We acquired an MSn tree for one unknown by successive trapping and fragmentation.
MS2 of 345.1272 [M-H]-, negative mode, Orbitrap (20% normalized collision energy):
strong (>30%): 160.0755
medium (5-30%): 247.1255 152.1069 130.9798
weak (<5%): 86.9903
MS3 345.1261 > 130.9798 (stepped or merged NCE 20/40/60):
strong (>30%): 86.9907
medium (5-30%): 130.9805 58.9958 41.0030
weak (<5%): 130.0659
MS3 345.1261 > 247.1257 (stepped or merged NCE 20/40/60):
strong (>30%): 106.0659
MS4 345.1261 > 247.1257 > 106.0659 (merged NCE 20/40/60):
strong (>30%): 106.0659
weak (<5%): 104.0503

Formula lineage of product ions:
C18H21N2O3S- -(C14H18N2)-> C4H3O3S-
1. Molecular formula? C18H22N2O3S
2. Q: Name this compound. 2-[3-cyclohexyl-2-(4-methylphenyl)imino-4-oxo-1,3-thiazolidin-5-yl]acetic acid
3. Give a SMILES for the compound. Cc1ccc(N=C2SC(CC(=O)O)C(=O)N2C2CCCCC2)cc1
